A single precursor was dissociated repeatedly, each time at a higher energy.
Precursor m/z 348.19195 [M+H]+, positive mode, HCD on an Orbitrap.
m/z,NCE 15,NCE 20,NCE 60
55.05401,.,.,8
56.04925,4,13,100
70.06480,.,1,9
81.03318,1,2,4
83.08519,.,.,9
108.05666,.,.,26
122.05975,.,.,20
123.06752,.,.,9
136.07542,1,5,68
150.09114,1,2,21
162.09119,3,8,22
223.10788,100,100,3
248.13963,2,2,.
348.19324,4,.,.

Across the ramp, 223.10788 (C11H15N2O3+) is the base peak at the low end and 56.04925 (C3H6N+) at the high end.
- Fragment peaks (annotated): 223.10788 C11H15N2O3+, 162.09119 C10H12NO+, 150.09114 C9H12NO+, 136.07542 C8H10NO+, 122.05975 C7H8NO+, 56.04925 C3H6N+
- Neutral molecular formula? C18H25N3O4
- What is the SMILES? COc1ccc(N2CC(CNC(=O)NC3CCCCC3)OC2=O)cc1
